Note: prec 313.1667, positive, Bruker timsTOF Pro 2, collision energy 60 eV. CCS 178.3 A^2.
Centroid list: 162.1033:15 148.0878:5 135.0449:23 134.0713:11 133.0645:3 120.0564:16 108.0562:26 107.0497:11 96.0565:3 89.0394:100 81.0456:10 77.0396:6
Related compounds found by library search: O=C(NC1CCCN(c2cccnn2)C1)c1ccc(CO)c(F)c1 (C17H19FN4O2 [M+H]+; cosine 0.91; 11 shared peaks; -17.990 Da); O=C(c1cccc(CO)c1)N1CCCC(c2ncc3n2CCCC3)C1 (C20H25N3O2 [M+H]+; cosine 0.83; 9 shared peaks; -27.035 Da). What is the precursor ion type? [M+H]+. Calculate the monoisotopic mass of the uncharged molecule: 312.1586. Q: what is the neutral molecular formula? C17H20N4O2. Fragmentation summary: 162.1033 C9H12N3+; 135.0449 C8H7O2+; 120.0564 C6H6N3+; 108.0562 C5H6N3+; 89.0394 C7H5+. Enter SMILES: O=C(NCC1CCCN1c1cccnn1)c1cccc(CO)c1.
